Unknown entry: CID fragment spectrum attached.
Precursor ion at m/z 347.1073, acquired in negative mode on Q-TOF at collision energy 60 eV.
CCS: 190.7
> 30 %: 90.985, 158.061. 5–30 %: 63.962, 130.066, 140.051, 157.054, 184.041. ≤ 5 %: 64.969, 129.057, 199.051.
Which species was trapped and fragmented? [M-H]-
Monoisotopic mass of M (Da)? 348.1144
Calculated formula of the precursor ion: C17H19N2O4S-
For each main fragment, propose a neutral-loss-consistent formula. 158.061 C10H8NO-, 140.051 C10H6N-, 90.985 C2H3O2S-
Which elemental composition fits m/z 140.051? C10H6N-
What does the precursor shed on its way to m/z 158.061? C7H11NO3S
What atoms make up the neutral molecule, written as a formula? C17H20N2O4S
Unsaturation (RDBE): 9
Identify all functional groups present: amide; sulfone; benzene ring; pyridine
Structure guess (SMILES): Cc1c(C(=O)N2CCC(C)S(=O)(=O)CC2)c(O)nc2ccccc12
